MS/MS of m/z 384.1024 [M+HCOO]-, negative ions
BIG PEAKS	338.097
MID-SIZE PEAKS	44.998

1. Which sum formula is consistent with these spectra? C18H17N3O2S
2. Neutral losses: CH2O2 (formic acid from the adduct) to 338.097
3. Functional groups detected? amide, pyridine, thiophene
4. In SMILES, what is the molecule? CCOc1ccc(C(=O)NCc2cncc(-c3cccs3)c2)cn1
5. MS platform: Orbitrap ID-X
6. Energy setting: NCE 15
